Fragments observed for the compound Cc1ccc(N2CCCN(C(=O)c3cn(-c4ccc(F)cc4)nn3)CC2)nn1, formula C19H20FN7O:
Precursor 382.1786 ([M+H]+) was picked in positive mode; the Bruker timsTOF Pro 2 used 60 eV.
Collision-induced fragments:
strong (>30%): 164.051 162.035 136.087 134.040 122.072 95.029
medium (5-30%): 162.070 161.064 150.103 148.087 136.056 134.071 122.041 121.076 110.071 109.045 107.061 107.029 95.061 93.045
Ion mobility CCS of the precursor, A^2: 189.4
